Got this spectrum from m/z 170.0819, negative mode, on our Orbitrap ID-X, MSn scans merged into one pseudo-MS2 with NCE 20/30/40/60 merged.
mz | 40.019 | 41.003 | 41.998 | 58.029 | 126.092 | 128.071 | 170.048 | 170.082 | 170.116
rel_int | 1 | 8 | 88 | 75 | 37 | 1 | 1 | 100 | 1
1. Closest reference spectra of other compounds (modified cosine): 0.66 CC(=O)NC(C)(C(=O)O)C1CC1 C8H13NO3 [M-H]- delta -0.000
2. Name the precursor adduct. [M-H]-
3. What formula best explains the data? C8H13NO3
4. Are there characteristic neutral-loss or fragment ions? 41.998 = cyanate
5. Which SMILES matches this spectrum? O=C(O)CC1CCCCC(=O)N1
6. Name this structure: 2-(7-oxoazepan-2-yl)acetic acid
